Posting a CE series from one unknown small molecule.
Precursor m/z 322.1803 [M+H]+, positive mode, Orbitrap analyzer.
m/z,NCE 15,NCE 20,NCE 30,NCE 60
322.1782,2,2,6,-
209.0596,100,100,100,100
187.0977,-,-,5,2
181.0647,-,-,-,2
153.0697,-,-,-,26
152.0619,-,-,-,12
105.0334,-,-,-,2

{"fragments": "209.0596 C14H9O2+, 153.0697 C12H9+, 152.0619 C12H8+", "formula": "C21H23NO2", "smiles": "CC1CCC(N2C(=O)c3ccccc3C2(O)c2ccccc2)CC1", "name": "3-hydroxy-2-(4-methylcyclohexyl)-3-phenyl-1-isoindolinone"}
